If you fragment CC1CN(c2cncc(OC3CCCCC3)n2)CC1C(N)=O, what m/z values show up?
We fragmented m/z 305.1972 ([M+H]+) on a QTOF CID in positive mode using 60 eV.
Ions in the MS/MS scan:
mz: [82.0660, 83.0499, 84.0816, 94.0407, 94.0659, 95.0244, 96.0562, 106.0660, 108.0688, 123.0926, 124.0511, 133.0767, 134.0728, 135.0794, 148.0876, 150.1034, 151.0866, 163.0752, 178.0982, 206.0926]
h: [0.49, 0.36, 0.35, 0.63, 0.21, 0.28, 0.58, 0.33, 0.21, 0.26, 0.44, 0.44, 0.33, 0.24, 0.21, 0.73, 0.25, 0.31, 1.00, 0.36]
